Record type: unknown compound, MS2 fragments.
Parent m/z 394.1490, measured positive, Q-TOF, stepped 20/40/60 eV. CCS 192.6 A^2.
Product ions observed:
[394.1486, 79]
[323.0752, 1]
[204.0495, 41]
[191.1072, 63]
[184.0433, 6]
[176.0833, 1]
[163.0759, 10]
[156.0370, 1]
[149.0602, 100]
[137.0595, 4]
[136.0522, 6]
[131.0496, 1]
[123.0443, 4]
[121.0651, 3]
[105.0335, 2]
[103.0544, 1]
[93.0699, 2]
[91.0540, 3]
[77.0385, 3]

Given [M+H]+, one obtains M = 394.1490 - 1.0073 = 393.1417 Da.
A 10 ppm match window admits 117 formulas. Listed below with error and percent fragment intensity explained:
C18H18F3N5O2 +1.2 ppm, 100%
C19H23NO8 -1.6 ppm, 100%
C12H20FN7O7 +2.3 ppm, 100%
Tie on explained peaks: C18H18F3N5O2 vs C19H23NO8. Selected C18H18F3N5O2 at +1.2 ppm, RDBE 11.
Top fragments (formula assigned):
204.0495 C6H5F3N5+, loss of C12H14O2
191.1072 C12H15O2+, loss of C6H4F3N5
184.0433 C6H4F2N5+, loss of C12H15FO2
163.0759 C10H11O2+, loss of C8H8F3N5
149.0602 C9H9O2+, loss of C9H10F3N5
137.0595 C8H9O2+, loss of C10H10F3N5
123.0443 C7H7O2+, loss of C11H12F3N5
Structural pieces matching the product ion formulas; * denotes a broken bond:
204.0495 *Nc1ccc2nnc(C(F)(F)F)n2n1
191.1072 *C(c1ccc2c(c1)OCCO2)C(C)C
149.0602 *C(*)c1ccc2c(c1)OCCO2
137.0595 *c1ccc2c(c1)OCCO2
Match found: C18H18F3N5O2 / CC(C)C(Nc1ccc2nnc(C(F)(F)F)n2n1)c1ccc2c(c1)OCCO2
